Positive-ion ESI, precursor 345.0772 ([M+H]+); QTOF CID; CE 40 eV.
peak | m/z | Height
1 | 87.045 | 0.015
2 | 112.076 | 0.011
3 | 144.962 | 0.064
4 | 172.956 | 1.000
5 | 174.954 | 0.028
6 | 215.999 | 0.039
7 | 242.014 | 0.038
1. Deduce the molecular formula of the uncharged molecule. C15H18Cl2N2O3
2. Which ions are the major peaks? 242.014 C11H10Cl2NO+; 215.999 C9H8Cl2NO+; 172.956 C7H3Cl2O+; 144.962 C6H3Cl2+
3. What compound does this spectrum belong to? 4-[4-(2,4-dichlorobenzoyl)piperazin-1-yl]butanoic acid
4. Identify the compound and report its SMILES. O=C(O)CCCN1CCN(C(=O)c2ccc(Cl)cc2Cl)CC1
